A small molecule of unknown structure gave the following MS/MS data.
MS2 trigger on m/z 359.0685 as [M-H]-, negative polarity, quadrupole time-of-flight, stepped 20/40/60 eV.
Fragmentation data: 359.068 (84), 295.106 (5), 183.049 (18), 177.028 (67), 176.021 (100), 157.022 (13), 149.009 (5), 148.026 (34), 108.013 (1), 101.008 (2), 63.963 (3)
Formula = C15H15F3N2O3S
Name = 1-(4-ethylphenyl)-N-[2-oxo-5-(trifluoromethyl)-1,2-dihydropyridin-3-yl]methanesulfonamide
Smiles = FC(F)(F)c1c[nH]c(=O)c(NS(=O)(=O)Cc2ccc(CC)cc2)c1
